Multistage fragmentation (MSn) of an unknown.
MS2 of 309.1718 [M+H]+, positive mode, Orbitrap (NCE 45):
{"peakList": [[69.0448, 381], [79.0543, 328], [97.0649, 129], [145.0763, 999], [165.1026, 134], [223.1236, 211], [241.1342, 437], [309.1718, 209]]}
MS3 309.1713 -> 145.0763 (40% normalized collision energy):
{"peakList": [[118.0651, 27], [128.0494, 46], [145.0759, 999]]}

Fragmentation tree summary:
C18H21N4O+ -(C9H12N2O)-> C9H9N2+
Chemical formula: C18H20N4O
What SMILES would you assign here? OC1CC(Cn2cccn2)CC1Nc1ccnc2ccccc12
